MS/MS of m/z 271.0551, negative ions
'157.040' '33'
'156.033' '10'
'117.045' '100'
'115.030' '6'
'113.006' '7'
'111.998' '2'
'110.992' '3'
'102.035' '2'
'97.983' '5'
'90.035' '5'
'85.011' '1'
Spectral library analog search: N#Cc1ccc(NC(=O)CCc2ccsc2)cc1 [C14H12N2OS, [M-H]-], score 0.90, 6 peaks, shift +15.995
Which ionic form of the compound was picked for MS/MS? [M-H]-
Molecular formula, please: C14H12N2O2S
The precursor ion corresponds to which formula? C14H11N2O2S-
Functional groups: amide; nitrile; thioether; benzene ring; furan
Structure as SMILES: o1ccc(SCC(=O)Nc2ccc(C#N)cc2)c1C
MS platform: Bruker timsTOF Pro 2
Collision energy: 60 eV
CCS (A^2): 162.5
